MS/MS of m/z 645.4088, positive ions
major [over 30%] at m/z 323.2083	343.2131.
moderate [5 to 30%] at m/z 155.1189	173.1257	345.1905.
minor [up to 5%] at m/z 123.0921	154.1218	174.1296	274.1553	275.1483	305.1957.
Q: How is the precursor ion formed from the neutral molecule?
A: [2M+H]+
Q: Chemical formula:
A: C16H26N4O3
Q: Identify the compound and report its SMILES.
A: CNC(=O)CC1(O)CCCN(C(=O)Cc2c(C)nn(C)c2C)C1
Q: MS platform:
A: Bruker timsTOF Pro 2
Q: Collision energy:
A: 40 eV
Q: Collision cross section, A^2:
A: 251.0
